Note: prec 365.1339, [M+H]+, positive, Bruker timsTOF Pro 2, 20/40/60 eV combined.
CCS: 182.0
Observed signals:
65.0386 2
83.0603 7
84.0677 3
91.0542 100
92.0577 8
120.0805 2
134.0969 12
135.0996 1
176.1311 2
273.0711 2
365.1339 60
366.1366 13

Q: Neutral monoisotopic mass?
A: 364.1257
Q: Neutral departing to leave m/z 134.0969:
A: C9H10FNO3S
Q: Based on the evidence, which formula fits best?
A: C18H21FN2O3S
Q: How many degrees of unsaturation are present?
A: 9
Q: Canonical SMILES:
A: COc1ccc(F)cc1S(=O)(=O)N1CCN(Cc2ccccc2)CC1
